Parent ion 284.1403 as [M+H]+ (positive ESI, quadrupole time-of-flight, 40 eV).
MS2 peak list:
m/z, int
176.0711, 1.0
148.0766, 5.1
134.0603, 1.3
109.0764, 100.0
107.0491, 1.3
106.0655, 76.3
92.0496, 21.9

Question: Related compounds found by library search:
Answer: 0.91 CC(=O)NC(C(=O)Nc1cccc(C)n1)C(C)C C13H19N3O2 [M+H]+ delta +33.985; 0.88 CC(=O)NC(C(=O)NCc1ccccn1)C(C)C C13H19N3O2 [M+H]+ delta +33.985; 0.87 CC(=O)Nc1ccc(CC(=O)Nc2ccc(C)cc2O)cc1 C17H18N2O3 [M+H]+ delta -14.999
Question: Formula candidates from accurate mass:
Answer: C10H23Cl2N5 (-0.1 ppm), C16H17N3O2 (+3.3 ppm), C13H21ClF3N (+5.5 ppm), C11H18ClN7 (+6.4 ppm); 20 CHNOPSFCl formulas within 10 ppm
Question: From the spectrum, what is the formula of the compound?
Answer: C16H17N3O2
Question: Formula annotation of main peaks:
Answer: 148.0766 C9H10NO+, 109.0764 C6H9N2+, 106.0655 C7H8N+, 92.0496 C6H6N+
Question: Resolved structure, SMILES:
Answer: Cc1ccnc(NC(=O)Cc2ccc(NC(C)=O)cc2)c1
